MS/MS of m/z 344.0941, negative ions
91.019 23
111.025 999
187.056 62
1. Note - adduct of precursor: [M-H]-
2. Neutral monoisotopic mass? 345.1013
3. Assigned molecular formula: C18H16FNO5
4. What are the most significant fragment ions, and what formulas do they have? 187.056 C12H8FO-, 111.025 C6H4FO-
5. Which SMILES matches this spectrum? O=C(O)C1COCCN1C(=O)c1ccc(Oc2cccc(F)c2)cc1
6. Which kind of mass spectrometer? Bruker timsTOF Pro 2
7. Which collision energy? 60 eV
8. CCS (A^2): 187.9
